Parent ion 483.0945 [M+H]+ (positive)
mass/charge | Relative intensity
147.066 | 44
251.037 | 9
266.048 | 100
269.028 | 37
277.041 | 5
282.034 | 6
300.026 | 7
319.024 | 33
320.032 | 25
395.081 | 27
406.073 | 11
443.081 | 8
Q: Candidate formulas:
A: C23H14ClF3N6O (+0.5 ppm), C20H23ClF4N2OS2 (-0.9 ppm), C16H21F6N2O4PS (+1.7 ppm), C24H15N6O4P (-4.2 ppm); 245 CHNOPSFCl formulas within 5 ppm
Q: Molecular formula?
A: C23H14ClF3N6O
Q: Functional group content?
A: benzene ring; pyridine; pyrimidine; trifluoromethyl; aryl chloride
Q: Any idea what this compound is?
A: Seletalisib
Q: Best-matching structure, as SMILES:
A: [O-][n+]1cccc(-c2nc3c(Cl)cccc3cc2C(Nc2ncnc3cccnc23)C(F)(F)F)c1
Q: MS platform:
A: Orbitrap ID-X
Q: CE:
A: 45% (normalized)
